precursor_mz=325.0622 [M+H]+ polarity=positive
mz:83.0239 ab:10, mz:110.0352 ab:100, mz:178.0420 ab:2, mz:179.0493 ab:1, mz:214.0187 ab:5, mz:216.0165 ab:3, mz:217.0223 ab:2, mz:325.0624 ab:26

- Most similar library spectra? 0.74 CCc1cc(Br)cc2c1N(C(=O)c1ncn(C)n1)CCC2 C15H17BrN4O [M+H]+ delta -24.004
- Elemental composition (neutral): C14H14Cl2N4O
- Precursor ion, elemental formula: C14H15Cl2N4O+
- Annotate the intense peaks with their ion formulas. 214.0187 C10H10Cl2N+; 110.0352 C4H4N3O+
- Identify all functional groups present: amide, benzene ring, aryl chloride
- SMILES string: Clc1c(C)c(Cl)cc2c1CCCN2C(=O)c1ncn(C)n1
- Which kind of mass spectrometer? Bruker timsTOF Pro 2
- Energy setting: 20/40/60 eV combined
- CCS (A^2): 170.1
